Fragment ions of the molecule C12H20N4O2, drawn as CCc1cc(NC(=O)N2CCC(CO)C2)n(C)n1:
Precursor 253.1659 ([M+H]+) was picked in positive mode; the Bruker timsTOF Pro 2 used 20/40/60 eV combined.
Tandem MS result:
+++, >30%: [152.083 [C7H10N3O+]]
++, 5-30%: [102.092 [C5H12NO+] 124.051 [C5H6N3O+] 253.167 [C12H21N4O2+]]
+, <5%: [96.056 [C4H6N3+] 122.036 [C5H4N3O+] 137.059]
CCS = 163.9
